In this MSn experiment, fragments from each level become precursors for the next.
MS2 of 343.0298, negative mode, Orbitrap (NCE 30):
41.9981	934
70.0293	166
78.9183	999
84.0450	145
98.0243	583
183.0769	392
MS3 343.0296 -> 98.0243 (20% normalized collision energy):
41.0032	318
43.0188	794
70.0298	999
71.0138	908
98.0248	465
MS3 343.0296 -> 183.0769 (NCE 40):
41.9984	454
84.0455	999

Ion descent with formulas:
C13H16BrN2O4- -(C9H12BrNO2)-> C4H4NO2-
C13H16BrN2O4- -(C5H5BrO)-> C8H11N2O3-
Which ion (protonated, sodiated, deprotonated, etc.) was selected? [M-H]-. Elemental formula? C13H17BrN2O4. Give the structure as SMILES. Cc1cc(C(=O)NCC(O)CN2CCCC2=O)oc1Br.
